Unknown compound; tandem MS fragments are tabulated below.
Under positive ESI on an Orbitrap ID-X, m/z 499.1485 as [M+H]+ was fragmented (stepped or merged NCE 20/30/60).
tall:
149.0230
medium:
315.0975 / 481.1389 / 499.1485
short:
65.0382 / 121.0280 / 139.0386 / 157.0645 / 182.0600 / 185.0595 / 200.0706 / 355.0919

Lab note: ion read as [M+H]+, so M = 499.1485 - 1.0073 = 498.1412 Da.
223 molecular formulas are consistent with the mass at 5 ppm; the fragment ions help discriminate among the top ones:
C22H31N2O5PS2 0.0 ppm, 100%
C21H19FN8O6 +0.1 ppm, 100%
C22H23N6O6P -0.9 ppm, 100%
C28H22N2O7 -3.0 ppm, 100%
Tie-break: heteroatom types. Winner C28H22N2O7 (-3.0 ppm, RDBE 19); runner-up C21H19FN8O6 needs more element kinds.
Main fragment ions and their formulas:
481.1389 C28H21N2O6+, loss of water (H2O)
315.0975 C16H15N2O5+, loss of C12H8O2
185.0595 C12H9O2+, loss of C16H14N2O5
149.0230 C8H5O3+, loss of C20H18N2O4
65.0382 C5H5+, loss of C23H18N2O7
Fragment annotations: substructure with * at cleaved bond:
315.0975 *NN=Cc1ccc(OC(=O)c2ccc3c(c2)OCO3)c(OC)c1
185.0595 *C(=O)COc1cccc2ccccc12
149.0230 *C(=O)c1ccc2c(c1)OCO2
With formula C28H22N2O7, the structure that explains the spectrum is COc1cc(C=NNC(=O)COc2cccc3ccccc23)ccc1OC(=O)c1ccc2c(c1)OCO2.
Similar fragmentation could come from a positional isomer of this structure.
